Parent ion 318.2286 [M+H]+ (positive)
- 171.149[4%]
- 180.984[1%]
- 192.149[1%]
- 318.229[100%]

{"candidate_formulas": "C17H35NS2 (+0.7 ppm), C17H27N5O (-0.7 ppm), C12H27F4N5 (+3.4 ppm), C16H31NO5 (+3.5 ppm), C14H28FN5O2 (-4.3 ppm)", "formula": "C17H27N5O", "precursor_ion": "C17H28N5O+", "smiles": "CCCCC(=O)N1CCN(c2cnnc(N3CCCC3)c2)CC1", "instrument": "Orbitrap ID-X", "collision_energy": "NCE 20%"}
